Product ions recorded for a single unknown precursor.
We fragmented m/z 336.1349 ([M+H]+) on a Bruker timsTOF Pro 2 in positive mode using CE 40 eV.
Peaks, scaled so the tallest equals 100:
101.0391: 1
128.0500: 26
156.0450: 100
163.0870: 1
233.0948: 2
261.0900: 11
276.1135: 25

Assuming [M+H]+, subtracting the adduct gives 336.1349 - 1.0073 = 335.1276 Da for the neutral.
Formula: C19H17N3O3, +1.9 ppm, RDBE 13 (one of 59 candidates at 10 ppm).
Annotated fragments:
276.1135 C17H14N3O+, loss of C2H4O2
156.0450 C10H6NO+, loss of C9H12N2O2
128.0500 C9H6N+, loss of C10H12N2O3
Formula C19H17N3O3 - structure c1cc(NC(C)=O)c(NC(=O)c2cccc3cccnc23)cc1OC.
